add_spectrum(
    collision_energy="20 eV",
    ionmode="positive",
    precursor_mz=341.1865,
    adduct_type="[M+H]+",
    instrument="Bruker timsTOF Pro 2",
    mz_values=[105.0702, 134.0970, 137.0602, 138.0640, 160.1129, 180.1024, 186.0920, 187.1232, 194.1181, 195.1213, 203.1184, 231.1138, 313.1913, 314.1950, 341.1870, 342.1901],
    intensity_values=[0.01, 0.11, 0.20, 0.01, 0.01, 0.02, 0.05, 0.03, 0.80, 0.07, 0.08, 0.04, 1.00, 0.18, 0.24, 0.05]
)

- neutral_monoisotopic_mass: 340.1787
- Which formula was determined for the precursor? C20H25N2O3+
- Fragment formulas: 313.1913 C19H25N2O2+, 203.1184 C12H15N2O+, 194.1181 C11H16NO2+, 137.0602 C8H9O2+, 134.0970 C9H12N+
- Any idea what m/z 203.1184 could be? C12H15N2O+
- Neutral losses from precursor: CO (carbon monoxide) to 313.1913
- Which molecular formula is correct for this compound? C20H24N2O3
- What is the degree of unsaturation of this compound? 10
- Groups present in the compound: amide; lactam; benzene ring; furan
- Structure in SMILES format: CCc1oc(C(=O)N2CCCNC(=O)C2Cc2ccccc2)cc1C
